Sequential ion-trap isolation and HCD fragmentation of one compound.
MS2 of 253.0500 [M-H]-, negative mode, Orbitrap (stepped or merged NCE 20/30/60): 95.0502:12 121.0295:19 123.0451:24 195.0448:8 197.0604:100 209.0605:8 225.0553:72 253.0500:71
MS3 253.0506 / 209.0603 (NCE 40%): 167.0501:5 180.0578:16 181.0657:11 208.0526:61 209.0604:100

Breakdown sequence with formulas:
C15H9O4-, minus CO2 gives C14H9O2-
{"formula": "C15H10O4", "name": "3,4'-DIHYDROXYFLAVONE", "smiles": "O=c1c(O)c(-c2ccc(O)cc2)oc2ccccc12"}
